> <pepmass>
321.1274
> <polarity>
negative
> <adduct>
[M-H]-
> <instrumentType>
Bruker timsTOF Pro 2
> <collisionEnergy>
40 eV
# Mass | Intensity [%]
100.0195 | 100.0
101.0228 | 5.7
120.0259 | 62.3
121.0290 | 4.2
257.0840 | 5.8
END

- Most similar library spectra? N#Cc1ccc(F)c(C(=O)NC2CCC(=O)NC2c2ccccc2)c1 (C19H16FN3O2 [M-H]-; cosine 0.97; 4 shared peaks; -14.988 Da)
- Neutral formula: C17H15FN6
- Molecular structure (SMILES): c1cc(F)c(CNc2ccc(C)c(-n3nnnc3C)c2)cc1C#N
- Which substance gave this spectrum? 4-fluoro-3-({[4-methyl-3-(5-methyl-1H-1,2,3,4-tetrazol-1-yl)phenyl]amino}methyl)benzonitrile
